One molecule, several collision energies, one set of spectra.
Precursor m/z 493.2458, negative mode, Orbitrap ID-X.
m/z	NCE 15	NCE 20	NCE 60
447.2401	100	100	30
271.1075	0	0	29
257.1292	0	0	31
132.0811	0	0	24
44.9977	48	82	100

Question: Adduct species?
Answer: [M+HCOO]-
Question: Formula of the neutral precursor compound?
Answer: C26H32N4O3
Question: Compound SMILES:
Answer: Cc1cccc(N2CCN(C(=O)C3CC(=O)N(c4cccc(NC(=O)C(C)C)c4)C3)CC2)c1
Question: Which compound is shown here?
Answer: 2-METHYL-N-(3-{4-[4-(3-METHYLPHENYL)PIPERAZINE-1-CARBONYL]-2-OXOPYRROLIDIN-1-YL}PHENYL)PROPANAMIDE
